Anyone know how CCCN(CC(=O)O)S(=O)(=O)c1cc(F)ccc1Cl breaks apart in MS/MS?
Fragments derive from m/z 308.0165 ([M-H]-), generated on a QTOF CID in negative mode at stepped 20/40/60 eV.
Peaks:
peaks = [(192.953, 1.000, "C6H3ClFO2S-"), (128.991, 0.600, "C6H3ClF-"), (250.012, 0.146, "C9H10ClFNO2S-"), (308.018, 0.091, "C11H12ClFNO4S-"), (114.056, 0.049, "C5H8NO2-"), (64.971, 0.037, "HO2S-"), (144.985, 0.026)]
